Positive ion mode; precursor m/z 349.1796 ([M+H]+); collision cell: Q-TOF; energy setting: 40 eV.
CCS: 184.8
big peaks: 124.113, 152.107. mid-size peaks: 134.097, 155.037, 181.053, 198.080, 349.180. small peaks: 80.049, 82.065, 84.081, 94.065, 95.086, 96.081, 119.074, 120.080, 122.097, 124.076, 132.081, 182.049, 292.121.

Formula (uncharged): C18H25ClN4O. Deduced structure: c1(N2CCN(C(=O)C3CCN(C4CC4)CC3)CC2)ncccc1Cl. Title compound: 1-(3-chloropyridin-2-yl)-4-(1-cyclopropylpiperidine-4-carbonyl)piperazine.
